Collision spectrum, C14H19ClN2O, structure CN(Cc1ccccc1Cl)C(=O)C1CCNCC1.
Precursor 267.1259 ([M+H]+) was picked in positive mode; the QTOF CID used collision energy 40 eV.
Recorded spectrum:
m/z:125.016 | height:1000
m/z:112.076 | height:470
m/z:84.082 | height:421
m/z:94.066 | height:187
m/z:156.058 | height:73
m/z:89.039 | height:23
m/z:82.066 | height:22
m/z:93.058 | height:21
m/z:84.046 | height:21
m/z:77.040 | height:20
